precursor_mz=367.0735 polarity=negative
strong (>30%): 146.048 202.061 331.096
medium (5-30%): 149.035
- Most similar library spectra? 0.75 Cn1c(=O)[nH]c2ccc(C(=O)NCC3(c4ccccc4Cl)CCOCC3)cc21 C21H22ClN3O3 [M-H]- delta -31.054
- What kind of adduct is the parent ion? [M+Cl]-
- Formulas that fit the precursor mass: C16H17ClN4O2 (+0.3 ppm), C11H22FO8P (+1.4 ppm), C10H21FN2O7S (-3.8 ppm); 40 CHNOPSFCl formulas within 5 ppm
- From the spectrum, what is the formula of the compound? C16H17ClN4O2
- Can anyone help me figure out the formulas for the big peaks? 331.096 C16H16ClN4O2-, 202.061 C10H8N3O2-
- In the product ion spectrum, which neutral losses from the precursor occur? ClH (hydrogen chloride) to 331.096
- Candidate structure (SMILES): CN(Cc1cc(Cl)cn1C)C(=O)c1ccc2[nH]c(=O)n(C)c2c1
- Instrument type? Orbitrap ID-X
- Collision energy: merged NCE 15/20/60
